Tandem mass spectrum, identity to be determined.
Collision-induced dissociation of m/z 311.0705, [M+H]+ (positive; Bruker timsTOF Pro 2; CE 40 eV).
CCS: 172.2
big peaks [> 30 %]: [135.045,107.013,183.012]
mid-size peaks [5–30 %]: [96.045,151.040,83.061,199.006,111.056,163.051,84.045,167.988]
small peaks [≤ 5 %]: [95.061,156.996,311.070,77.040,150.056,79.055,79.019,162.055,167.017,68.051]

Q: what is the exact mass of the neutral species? 310.0623
Report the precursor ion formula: C13H15N2O5S+
Major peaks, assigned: 183.012 C8H7O3S+; 135.045 C8H7O2+; 107.013 C6H3O2+; 96.045 C5H6NO+; 83.061 C4H7N2+
m/z 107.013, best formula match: C6H3O2+
What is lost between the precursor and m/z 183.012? C5H8N2O2
Indicative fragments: 77.040 = phenyl
What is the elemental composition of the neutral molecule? C13H14N2O5S
What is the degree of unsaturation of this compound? 8
Which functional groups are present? sulfonamide; benzene ring
Can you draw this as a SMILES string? Cc1ncoc1CNS(=O)(=O)c1ccc2c(c1)OCCO2
